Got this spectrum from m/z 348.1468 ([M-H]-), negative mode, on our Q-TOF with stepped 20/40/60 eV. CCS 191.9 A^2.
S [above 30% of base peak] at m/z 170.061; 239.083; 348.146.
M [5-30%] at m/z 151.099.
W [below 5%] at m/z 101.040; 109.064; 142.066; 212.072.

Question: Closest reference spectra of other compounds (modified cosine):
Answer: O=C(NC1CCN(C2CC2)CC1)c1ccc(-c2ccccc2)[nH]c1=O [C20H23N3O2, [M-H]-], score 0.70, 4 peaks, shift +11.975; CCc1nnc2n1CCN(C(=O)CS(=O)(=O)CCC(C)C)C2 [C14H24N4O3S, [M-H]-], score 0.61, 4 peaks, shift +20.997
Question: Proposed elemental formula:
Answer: C19H19N5O2
Question: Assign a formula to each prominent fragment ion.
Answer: 239.083 C14H11N2O2-, 170.061 C11H8NO-, 151.099 C7H11N4-
Question: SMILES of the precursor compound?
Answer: CCc1nnc2n1CCN(C(=O)c1ccc(-c3ccccc3)[nH]c1=O)C2
Question: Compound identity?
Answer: 3-{3-ethyl-5H,6H,7H,8H-[1,2,4]triazolo[4,3-a]pyrazine-7-carbonyl}-6-phenyl-1,2-dihydropyridin-2-one
